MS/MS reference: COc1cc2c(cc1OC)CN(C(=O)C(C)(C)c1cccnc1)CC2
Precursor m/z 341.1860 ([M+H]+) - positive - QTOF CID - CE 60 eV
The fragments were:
Mass	height	ion
77.040	3	C6H5+
79.043	5	C5H5N+
80.050	3	C5H6N+
92.051	6	C6H6N+
93.058	4	C6H7N+
104.050	2	C7H6N+
105.071	5	C8H9+
106.066	43	C7H8N+
118.065	2	C8H8N+
120.082	100	C8H10N+
122.097	12	C8H12N+
131.074	4	C9H9N+
148.077	5	C9H10NO+
176.072	9	C10H10NO2+
177.080	4	C10H11NO2+
192.103	6	C11H14NO2+
